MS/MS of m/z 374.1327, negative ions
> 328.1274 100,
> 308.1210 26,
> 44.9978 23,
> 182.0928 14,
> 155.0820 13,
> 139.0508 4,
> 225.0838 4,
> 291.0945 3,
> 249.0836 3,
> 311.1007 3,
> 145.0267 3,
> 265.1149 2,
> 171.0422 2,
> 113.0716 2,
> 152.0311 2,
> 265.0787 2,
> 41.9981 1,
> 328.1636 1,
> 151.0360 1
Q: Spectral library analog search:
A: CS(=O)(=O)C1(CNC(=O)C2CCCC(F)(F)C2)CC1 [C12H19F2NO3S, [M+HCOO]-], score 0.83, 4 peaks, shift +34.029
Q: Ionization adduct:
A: [M+HCOO]-
Q: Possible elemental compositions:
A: C15H18F3N3O2 (-1.9 ppm), C11H24ClN3O6 (-2.6 ppm), C8H15F4N9O (+2.8 ppm); 24 CHNOPSFCl formulas within 5 ppm
Q: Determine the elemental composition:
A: C15H18F3N3O2
Q: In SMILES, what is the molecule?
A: NC(CC(=O)NCC(=O)NC1CC1)Cc1cc(F)c(F)cc1F
Q: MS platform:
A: Orbitrap ID-X
Q: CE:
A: 20% (normalized)
